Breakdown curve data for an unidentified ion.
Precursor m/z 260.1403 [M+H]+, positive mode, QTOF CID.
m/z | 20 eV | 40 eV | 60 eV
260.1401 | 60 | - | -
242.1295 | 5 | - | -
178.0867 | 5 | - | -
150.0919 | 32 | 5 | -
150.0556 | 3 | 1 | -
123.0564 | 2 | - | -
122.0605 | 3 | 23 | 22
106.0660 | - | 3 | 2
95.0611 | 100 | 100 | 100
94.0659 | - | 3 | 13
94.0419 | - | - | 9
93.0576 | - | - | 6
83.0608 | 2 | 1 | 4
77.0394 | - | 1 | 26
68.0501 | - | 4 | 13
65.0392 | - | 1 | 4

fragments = 150.0919 C9H12NO+; 122.0605 C7H8NO+; 95.0611 C5H7N2+; 94.0659 C6H8N+; 77.0394 C6H5+
formula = C14H17N3O2
smiles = CCOc1cccc(NC(=O)Cn2cc(C)cn2)c1
